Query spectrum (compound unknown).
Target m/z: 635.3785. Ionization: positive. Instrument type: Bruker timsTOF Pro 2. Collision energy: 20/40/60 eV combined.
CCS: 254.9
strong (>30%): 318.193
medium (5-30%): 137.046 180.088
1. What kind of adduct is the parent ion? [2M+H]+
2. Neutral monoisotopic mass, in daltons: 317.1852
3. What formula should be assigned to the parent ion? C32H47N10O4+
4. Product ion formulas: 318.193 C16H24N5O2+; 180.088 C7H10N5O+; 137.046 C5H5N4O+
5. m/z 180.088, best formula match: C7H10N5O+
6. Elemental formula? C16H23N5O2
7. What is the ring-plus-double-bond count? 8
8. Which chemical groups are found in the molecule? amide
9. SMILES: CC(NC(=O)CC1CCCCC1C)c1nnc2c(=O)[nH]ccn12
